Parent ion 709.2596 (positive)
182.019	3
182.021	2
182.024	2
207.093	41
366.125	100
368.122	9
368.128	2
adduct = [2M+Na]+
formula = C18H21N3O2S
smiles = CC(C)(C)c1csc(CCNC(=O)Cc2noc3ccccc23)n1
instrument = Bruker timsTOF Pro 2
collision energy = 60 eV
ccs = 278.1
